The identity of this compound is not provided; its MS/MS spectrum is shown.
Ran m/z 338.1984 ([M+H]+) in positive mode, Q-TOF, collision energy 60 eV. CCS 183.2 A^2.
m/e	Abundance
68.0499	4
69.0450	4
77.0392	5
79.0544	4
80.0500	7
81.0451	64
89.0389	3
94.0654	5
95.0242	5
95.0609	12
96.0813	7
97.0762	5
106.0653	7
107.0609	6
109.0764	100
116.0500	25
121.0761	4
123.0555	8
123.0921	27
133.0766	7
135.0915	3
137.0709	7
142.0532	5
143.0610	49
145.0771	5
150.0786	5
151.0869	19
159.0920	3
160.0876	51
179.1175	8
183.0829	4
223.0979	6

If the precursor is [M+H]+, then M = 338.1984 - 1.0073 = 337.1911 Da.
Against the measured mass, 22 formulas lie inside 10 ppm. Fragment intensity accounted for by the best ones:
C16H24FN5O2 -0.8 ppm, 99%
C17H28N3O2P -2.3 ppm, 98%
C19H23N5O +2.6 ppm, 99%
C18H28ClN3O -2.9 ppm, 87%
C16H27N5OS -7.4 ppm, 99%
Result: C19H23N5O (+2.6 ppm, RDBE 11). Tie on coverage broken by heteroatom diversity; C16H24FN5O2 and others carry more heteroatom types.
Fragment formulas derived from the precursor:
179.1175 C10H15N2O+, loss of C9H9N3
160.0876 C9H10N3+, loss of C10H14N2O
151.0869 C8H11N2O+, loss of C11H13N3
143.0610 C9H7N2+, loss of C10H17N3O
123.0921 C7H11N2+, loss of C12H13N3O
116.0500 C8H6N+, loss of C11H18N4O
109.0764 C6H9N2+, loss of C13H15N3O
95.0609 C5H7N2+, loss of C14H17N3O
81.0451 C4H5N2+, loss of C15H19N3O
Substructure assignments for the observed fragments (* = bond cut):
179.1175 *C1CCCOC1c1cnn(CC)c1
160.0876 *Nc1ncnc2c(C)cccc12
143.0610 *c1ncnc2c(C)cccc12
109.0764 *C(*)c1cnn(CC)c1
Compound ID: N-[(2R,3S)-2-(1-ethyl-1H-pyrazol-4-yl)oxan-3-yl]-8-methylquinazolin-4-amine; molecular formula C19H23N5O; SMILES CCn1cc(C2OCCCC2Nc2ncnc3c(C)cccc23)cn1
